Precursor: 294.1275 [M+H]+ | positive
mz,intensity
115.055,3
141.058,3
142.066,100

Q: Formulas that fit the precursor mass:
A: C12H13F2N7 (+0.6 ppm), C22H15N (-0.8 ppm), C14H19N3O2S (+1.5 ppm), C10H19N3O7 (-7.1 ppm), C7H19F3N5O2P (-8.9 ppm); 28 CHNOPSFCl formulas within 10 ppm
Q: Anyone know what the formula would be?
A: C14H19N3O2S
Q: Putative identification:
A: N,N-dimethyl-2-{[(quinolin-8-yl)methyl]amino}ethane-1-sulfonamide
Q: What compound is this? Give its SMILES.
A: CN(C)S(=O)(=O)CCNCc1cccc2cccnc12
Q: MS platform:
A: Bruker timsTOF Pro 2
Q: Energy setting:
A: 40 eV
Q: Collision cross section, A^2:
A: 162.0
